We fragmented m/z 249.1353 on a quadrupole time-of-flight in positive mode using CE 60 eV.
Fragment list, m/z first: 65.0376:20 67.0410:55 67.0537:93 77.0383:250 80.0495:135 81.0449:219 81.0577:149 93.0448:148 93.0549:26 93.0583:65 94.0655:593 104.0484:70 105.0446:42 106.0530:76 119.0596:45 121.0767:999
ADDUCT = [M+H]+
FORMULA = C12H16N4O2
RDBE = 7
SMILES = O=C1CN(C(=O)C2CCCc3[nH]ncc32)CCN1
